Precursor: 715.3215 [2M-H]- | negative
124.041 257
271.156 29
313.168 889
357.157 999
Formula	C18H22N4O4
Fragments	357.157 C18H21N4O4-, 313.168 C17H21N4O2-, 124.041 C6H6NO2-
Smiles	Cc1cc(N2CCC(N(C)C(=O)c3ccc(C(=O)O)o3)CC2)nc(C)n1
Instrument	Bruker timsTOF Pro 2
Collision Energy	20/40/60 eV combined
Ccs	271.4
